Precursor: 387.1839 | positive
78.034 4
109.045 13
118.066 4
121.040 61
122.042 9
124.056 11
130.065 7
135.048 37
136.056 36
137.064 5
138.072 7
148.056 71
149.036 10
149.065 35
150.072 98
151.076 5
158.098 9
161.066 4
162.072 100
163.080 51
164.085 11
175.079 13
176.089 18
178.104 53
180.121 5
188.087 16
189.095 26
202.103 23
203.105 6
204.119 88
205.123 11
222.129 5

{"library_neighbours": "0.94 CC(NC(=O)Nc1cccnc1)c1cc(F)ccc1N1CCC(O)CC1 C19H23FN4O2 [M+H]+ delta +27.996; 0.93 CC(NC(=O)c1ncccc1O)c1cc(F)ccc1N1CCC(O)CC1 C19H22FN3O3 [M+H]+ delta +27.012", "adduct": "[M+H]+", "neutral_mass": "386.1754", "candidate_formulas": "C10H24F2N10O2S (-1.6 ppm), C20H23FN4O3 (+3.1 ppm), C15H32ClN2O5P (+7.5 ppm), C18H22F4N4O (+9.4 ppm); 90 CHNOPSFCl formulas within 10 ppm", "formula": "C20H23FN4O3", "groups": "amide; alcohol; aniline nitrogen; benzene ring; pyridine; piperidine; aryl fluoride", "smiles": "N(C(=O)c1ccc(C(N)=O)cn1)C(C)c1cc(F)ccc1N1CCC(O)CC1", "instrument": "Bruker timsTOF Pro 2", "collision_energy": "60 eV", "ccs": "197.1"}
